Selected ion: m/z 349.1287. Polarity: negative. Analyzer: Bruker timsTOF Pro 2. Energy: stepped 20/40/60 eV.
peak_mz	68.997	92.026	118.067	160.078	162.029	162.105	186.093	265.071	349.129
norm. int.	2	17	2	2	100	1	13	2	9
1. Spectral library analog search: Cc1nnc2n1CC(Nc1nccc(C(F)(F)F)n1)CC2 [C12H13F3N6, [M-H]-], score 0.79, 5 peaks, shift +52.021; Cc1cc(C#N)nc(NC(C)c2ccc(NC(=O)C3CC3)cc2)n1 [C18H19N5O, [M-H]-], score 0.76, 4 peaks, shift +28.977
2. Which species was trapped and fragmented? [M-H]-
3. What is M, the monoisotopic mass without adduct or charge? 350.1354
4. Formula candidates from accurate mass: C17H17F3N4O (+1.5 ppm), C15H22F3N2O2P (-3.2 ppm), C13H25F3O5S (-4.3 ppm), C20H16F2N4 (+4.8 ppm), C19H20F2O4 (+8.6 ppm); 75 CHNOPSFCl formulas within 10 ppm
5. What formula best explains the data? C17H17F3N4O
6. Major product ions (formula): 186.093 C12H12NO-, 162.029 C5H3F3N3-
7. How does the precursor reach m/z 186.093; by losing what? C5H4F3N3
8. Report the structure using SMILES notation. CC(Nc1nccc(C(F)(F)F)n1)c1ccc(NC(=O)C2CC2)cc1
